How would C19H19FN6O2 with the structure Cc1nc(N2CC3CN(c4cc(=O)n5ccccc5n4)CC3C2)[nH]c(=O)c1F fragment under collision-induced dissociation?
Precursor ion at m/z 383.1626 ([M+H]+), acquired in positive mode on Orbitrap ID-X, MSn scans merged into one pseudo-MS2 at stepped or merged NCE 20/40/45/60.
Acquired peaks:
mz,intensity
44.0495,8
51.0229,7
78.0338,12
96.0443,59
119.0604,5
121.0397,17
145.0397,43
147.0553,34
156.0568,5
170.0726,15
239.1304,46
383.1625,100
